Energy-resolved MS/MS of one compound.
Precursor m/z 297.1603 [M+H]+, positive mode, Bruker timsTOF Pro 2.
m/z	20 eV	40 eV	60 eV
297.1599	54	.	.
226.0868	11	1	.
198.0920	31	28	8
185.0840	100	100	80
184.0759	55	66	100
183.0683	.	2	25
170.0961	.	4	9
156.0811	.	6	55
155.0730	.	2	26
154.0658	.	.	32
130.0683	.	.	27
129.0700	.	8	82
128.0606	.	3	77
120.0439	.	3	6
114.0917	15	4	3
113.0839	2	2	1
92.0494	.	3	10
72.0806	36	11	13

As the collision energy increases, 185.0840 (C12H11NO+) gives way to 184.0759 (C12H10NO+) as the dominant ion.
fragments: 226.0868 C14H12NO2+; 198.0920 C13H12NO+; 185.0840 C12H11NO+; 184.0759 C12H10NO+; 183.0683 C12H9NO+; 156.0811 C11H10N+; 155.0730 C11H9N+; 154.0658 C11H8N+
formula: C18H20N2O2
smiles: O=C(COc1ccc(Nc2ccccc2)cc1)N1CCCC1
